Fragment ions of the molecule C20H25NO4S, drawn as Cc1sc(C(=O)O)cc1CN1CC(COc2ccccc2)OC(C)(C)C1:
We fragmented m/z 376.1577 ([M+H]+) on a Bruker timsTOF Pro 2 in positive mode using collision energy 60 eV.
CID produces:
m/z (Th)	I [%]	Ion
67.0550	4	C5H7+
77.0392	16	C6H5+
78.0466	6	C6H6+
85.0115	5	C4H5S+
99.0270	4	C5H7S+
109.0111	17	C6H5S+
110.0187	4	C6H6S+
111.0267	15	C6H7S+
127.0216	32	C6H7OS+
137.0062	16	C7H5OS+
155.0165	100	C7H7O2S+
Ion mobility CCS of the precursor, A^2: 195.7
